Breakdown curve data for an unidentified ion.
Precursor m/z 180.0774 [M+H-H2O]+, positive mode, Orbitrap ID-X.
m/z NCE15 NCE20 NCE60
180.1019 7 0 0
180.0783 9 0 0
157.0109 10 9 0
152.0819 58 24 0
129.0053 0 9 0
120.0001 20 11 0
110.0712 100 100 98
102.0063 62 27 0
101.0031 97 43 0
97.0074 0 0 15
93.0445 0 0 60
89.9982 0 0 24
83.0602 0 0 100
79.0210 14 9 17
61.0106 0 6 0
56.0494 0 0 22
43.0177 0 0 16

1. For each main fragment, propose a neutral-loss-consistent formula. 93.0445 C5H5N2+; 83.0602 C4H7N2+; 56.0494 C3H6N+; 43.0177 C2H3O+
2. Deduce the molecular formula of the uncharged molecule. C8H11N3O3
3. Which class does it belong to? Carboxylic acids and derivatives / Amino acids, peptides, and analogues
4. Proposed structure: CC(=O)NC(Cc1cnc[nH]1)C(=O)O
5. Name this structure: N-Acetyl-L-histidine
6. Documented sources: Caenorhabditis elegans
